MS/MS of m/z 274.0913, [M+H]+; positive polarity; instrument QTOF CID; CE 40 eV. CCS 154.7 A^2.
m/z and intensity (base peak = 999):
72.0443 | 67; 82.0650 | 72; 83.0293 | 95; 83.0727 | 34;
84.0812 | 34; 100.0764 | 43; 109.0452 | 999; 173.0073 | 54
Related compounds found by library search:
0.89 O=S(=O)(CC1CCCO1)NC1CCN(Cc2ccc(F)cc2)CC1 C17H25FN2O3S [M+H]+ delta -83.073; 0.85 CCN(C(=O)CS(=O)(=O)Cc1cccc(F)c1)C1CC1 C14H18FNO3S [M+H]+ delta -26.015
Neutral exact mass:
273.0835
Predicted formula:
C12H16FNO3S
What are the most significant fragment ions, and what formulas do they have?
109.0452 C7H6F+, 82.0650 C5H8N+, 72.0443 C3H6NO+
Informative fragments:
109.0452 = fluorobenzyl; 84.0812 = tetrahydropyridinium (piperidine type)
Number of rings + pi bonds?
5
Compound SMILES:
Cc1cc(F)ccc1S(=O)(=O)N1CCC(O)CC1
